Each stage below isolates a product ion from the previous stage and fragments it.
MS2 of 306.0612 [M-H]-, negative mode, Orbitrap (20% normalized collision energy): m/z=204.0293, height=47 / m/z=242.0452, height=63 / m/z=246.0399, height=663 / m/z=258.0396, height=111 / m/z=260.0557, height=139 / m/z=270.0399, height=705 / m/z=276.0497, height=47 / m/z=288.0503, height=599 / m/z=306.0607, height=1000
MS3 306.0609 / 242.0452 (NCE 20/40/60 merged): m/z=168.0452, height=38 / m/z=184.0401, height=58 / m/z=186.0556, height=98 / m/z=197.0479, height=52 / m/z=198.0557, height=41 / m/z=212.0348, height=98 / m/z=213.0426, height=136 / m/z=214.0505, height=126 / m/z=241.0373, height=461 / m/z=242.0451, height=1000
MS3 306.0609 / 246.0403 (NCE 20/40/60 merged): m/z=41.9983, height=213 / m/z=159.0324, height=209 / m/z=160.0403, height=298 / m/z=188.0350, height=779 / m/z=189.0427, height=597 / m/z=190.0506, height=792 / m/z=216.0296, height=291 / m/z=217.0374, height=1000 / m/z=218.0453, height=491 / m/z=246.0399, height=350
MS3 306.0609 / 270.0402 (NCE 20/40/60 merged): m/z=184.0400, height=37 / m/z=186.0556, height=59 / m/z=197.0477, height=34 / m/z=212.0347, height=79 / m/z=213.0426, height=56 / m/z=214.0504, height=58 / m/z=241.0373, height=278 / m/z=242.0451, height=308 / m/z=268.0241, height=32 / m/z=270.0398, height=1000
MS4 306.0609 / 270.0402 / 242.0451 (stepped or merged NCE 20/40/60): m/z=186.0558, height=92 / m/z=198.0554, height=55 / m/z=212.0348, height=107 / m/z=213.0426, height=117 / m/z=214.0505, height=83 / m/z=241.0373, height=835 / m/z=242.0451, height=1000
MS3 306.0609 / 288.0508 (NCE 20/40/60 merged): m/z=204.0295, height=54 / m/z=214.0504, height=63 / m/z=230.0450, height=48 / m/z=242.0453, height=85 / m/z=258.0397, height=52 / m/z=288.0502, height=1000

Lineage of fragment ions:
C14H12NO7-, minus CH4O3 gives C13H8NO4-
C14H12NO7-, minus C2H4O2 gives C12H8NO5-
C14H12NO7-, minus H4O2 gives C14H8NO5-, minus CO gives C13H8NO4-
C14H12NO7-, minus H2O gives C14H10NO6-
1. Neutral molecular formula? C14H13NO7
2. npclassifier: Alkaloids / Tyrosine alkaloids / Amarylidaceae alkaloids
3. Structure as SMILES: C1(O)C(O)C=C2c3cc4c(c(O)c3C(=O)NC2C1O)OCO4
4. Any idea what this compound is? Narciclasine
5. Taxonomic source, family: Amaryllidaceae
